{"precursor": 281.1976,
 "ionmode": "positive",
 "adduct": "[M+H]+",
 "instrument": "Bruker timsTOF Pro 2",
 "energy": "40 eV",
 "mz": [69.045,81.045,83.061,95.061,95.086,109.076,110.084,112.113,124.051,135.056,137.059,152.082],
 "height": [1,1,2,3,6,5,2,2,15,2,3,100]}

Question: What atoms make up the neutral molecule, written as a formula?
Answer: C14H24N4O2
Question: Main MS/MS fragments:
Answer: 152.082 C7H10N3O+, 124.051 C5H6N3O+, 95.086 C7H11+
Question: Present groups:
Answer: alcohol; urea; pyrazole
Question: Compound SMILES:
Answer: CCc1nn(C)cc1NC(=O)NCC1(O)CCCCC1
